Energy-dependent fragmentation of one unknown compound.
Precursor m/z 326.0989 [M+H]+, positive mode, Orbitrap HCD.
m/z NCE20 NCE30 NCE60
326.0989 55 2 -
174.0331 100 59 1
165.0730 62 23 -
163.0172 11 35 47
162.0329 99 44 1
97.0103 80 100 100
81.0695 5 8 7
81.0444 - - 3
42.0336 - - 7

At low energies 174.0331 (C5H8N3O2S+) dominates the spectrum; 97.0103 (C5H5S+) does so at high energies.
1. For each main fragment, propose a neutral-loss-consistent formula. 174.0331 C5H8N3O2S+, 165.0730 C10H13S+, 162.0329 C4H8N3O2S+, 97.0103 C5H5S+
2. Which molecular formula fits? C14H19N3O2S2
3. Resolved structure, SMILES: c1ccc(C2(CNS(=O)(=O)c3cn(C)cn3)CCCC2)s1
